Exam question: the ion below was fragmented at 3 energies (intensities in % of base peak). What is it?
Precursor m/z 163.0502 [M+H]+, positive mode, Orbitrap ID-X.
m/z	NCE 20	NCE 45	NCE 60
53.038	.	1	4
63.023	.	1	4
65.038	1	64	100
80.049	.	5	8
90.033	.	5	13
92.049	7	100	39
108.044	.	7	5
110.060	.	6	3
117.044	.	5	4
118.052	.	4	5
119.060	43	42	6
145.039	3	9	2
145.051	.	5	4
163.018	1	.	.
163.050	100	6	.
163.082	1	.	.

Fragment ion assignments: 119.060 C7H7N2+
Identify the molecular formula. C8H6N2O2
Output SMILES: O=C(O)c1ccc2[nH]ncc2c1
Compound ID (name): 1H-indazole-5-carboxylic Acid
